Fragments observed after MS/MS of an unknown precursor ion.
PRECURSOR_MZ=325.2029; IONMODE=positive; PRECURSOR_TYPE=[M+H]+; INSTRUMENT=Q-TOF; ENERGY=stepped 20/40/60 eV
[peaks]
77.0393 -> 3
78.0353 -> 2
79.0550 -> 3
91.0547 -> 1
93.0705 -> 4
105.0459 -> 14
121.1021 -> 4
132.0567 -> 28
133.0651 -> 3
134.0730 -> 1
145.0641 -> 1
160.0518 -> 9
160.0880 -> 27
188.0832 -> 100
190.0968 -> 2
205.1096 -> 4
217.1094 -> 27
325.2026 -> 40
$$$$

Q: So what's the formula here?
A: C19H24N4O
Q: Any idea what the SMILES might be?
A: CCn1ncc2cc(C(=O)N3CC4(CCC4)C3C3CC3)c(C)nc21
